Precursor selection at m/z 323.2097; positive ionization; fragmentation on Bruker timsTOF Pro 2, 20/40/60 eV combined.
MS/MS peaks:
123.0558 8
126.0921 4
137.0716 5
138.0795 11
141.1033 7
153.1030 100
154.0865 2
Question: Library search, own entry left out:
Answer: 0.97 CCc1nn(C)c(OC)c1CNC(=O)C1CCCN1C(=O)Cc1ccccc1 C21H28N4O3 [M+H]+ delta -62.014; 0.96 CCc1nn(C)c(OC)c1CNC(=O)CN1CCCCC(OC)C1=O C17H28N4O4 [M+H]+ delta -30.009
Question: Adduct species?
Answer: [M+H]+
Question: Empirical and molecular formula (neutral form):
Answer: C16H26N4O3
Question: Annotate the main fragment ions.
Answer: 153.1030 C8H13N2O+; 141.1033 C7H13N2O+; 138.0795 C7H10N2O+; 137.0716 C7H9N2O+; 123.0558 C6H7N2O+
Question: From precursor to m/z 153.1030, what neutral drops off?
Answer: C8H14N2O2
Question: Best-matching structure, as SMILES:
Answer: CCc1nn(C)c(OC)c1CNC(=O)C(CC)N1CCCC1=O
